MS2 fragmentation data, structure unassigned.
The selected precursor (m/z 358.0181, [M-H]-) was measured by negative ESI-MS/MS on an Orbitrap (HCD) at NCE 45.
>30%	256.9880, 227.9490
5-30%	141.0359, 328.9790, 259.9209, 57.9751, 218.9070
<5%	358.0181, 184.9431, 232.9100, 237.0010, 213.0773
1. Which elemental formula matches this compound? C14H15Cl2N3O2S
2. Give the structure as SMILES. CCOc1c(Cl)cc(C(=O)Nc2nnc(C(C)C)s2)cc1Cl
3. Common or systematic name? 3,5-dichloro-4-ethoxy-N-(5-isopropyl-1,3,4-thiadiazol-2-yl)benzamide
